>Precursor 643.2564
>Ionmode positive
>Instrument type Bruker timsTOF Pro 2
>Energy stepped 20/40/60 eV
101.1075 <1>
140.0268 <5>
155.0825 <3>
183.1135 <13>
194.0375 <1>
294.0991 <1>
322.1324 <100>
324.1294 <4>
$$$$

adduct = [2M+H]+
formula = C16H20ClN3O2
smiles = CN(C(=O)C1CC(=O)N(c2ccccc2Cl)C1)C1CCNC1
